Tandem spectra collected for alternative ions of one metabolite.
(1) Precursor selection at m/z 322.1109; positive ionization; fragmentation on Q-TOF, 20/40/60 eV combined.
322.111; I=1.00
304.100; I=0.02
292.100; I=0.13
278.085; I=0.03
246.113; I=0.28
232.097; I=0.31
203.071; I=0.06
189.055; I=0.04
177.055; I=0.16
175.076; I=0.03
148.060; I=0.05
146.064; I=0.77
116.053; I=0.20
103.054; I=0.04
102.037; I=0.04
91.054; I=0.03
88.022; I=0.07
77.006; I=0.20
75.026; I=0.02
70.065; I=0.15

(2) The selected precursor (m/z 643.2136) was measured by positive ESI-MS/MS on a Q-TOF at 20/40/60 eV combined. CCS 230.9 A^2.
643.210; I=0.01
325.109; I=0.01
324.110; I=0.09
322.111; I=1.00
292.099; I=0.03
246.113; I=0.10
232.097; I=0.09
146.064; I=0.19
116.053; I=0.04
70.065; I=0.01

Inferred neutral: 321.1036 from 322.1109 as [M+H]+; 321.1032 from 643.2136 as [2M+H]+
Q: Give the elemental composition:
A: C16H19NO4S
Q: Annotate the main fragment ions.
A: from the [M+H]+ precursor, 246.113 C14H16NO3+, 232.097 C13H14NO3+, 146.064 C6H12NOS+, 116.053 C5H10NS+, 77.006 C2H5OS+
Q: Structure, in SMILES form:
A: Cc1cc(=O)oc2cc(OCCN3CCS(=O)CC3)ccc12
